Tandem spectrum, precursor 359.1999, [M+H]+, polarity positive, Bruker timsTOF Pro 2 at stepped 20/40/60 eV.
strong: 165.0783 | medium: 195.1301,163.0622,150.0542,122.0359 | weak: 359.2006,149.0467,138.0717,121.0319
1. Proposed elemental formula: C18H23FN6O
2. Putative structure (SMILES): CC1CN(C(=O)Nc2cnc(N(C)C)nc2)CCN1c1ccccc1F
